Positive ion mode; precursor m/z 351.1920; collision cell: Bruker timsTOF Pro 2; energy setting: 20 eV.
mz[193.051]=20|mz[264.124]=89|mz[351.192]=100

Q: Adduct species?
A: [M+H]+
Q: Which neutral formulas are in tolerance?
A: C24H24F2 (+0.3 ppm), C18H26N2O5 (+1.6 ppm), C9H25F3N8OS (+6.6 ppm); 44 CHNOPSFCl formulas within 10 ppm
Q: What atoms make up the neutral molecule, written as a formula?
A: C18H26N2O5
Q: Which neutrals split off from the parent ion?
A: C4H9NO (morpholine) to 264.124
Q: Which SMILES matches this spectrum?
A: COc1cc(C(=O)NCC(C)(C)N2CCOCC2)cc2c1OCCO2
